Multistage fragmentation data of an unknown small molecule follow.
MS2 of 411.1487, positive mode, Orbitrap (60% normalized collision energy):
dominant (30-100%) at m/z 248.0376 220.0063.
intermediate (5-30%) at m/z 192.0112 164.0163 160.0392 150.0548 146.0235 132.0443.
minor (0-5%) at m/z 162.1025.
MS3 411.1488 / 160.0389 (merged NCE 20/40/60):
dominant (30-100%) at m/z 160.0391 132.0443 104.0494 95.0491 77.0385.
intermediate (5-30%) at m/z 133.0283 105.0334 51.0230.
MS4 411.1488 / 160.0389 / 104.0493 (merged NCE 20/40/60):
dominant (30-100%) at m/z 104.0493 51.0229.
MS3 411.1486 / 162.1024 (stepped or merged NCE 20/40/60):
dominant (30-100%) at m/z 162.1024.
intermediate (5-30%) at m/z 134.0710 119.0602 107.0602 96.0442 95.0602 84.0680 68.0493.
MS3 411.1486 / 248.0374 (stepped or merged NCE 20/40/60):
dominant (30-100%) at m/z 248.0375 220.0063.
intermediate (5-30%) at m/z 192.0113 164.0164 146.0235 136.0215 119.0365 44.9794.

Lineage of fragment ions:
C21H23N4O3S+, minus C12H17N3OS gives C9H6NO2+, minus C2O2 gives C7H6N+
C21H23N4O3S+, minus C12H11NO3S gives C9H12N3+
C21H23N4O3S+, minus C9H13N3 gives C12H10NO3S+
1. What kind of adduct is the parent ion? [M+H]+
2. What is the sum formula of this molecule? C21H22N4O3S
3. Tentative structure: O=C(Nc1cccc(C(=O)N2CCN(c3ccccn3)CC2)c1)C1=CSCCO1
4. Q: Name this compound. N-{3-[4-(PYRIDIN-2-YL)PIPERAZINE-1-CARBONYL]PHENYL}-5,6-DIHYDRO-1,4-OXATHIINE-2-CARBOXAMIDE
